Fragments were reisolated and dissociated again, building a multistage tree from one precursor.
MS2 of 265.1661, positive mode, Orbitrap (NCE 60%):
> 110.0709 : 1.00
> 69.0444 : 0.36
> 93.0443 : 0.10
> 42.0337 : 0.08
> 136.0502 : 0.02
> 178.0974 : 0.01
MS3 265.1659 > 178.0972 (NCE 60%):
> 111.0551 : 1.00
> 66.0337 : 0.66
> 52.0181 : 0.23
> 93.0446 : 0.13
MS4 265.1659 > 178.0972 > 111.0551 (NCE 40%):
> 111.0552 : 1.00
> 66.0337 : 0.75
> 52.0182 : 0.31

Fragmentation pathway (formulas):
C13H21N4O2+ -(C4H9NO)-> C9H12N3O+ -(C4H5N)-> C5H7N2O+
ADDUCT: [M+H]+
FORMULA: C13H20N4O2
SMILES: Cc1nccc(NC(=O)NC(C)C2CCOCC2)n1
